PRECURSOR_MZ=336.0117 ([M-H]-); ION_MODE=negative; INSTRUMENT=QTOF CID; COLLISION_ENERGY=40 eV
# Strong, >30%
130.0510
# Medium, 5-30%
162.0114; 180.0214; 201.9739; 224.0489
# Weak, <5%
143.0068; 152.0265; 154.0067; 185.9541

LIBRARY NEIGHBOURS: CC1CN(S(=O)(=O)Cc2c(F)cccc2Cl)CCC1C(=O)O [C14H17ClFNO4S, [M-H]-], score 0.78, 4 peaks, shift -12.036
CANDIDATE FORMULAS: C12H13ClFNO5S (+0.8 ppm), C8H12ClN7O2S2 (+2.2 ppm), C13H5F6NO3 (+4.8 ppm), C8H17FNO6PS2 (-8.7 ppm), C7H11ClF3N5O3S (-9.9 ppm); 102 CHNOPSFCl formulas within 10 ppm
FORMULA: C12H13ClFNO5S
PRECURSOR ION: C12H12ClFNO5S-
FRAGMENTS: 201.9739 C7H5ClNO2S-, 143.0068 C7H5ClF-, 130.0510 C5H8NO3-
SMILES: c1(CS(=O)(=O)N2CCOC(C(=O)O)C2)c(F)cccc1Cl
NAME: 4-[(2-chloro-6-fluorophenyl)methanesulfonyl]morpholine-2-carboxylic acid
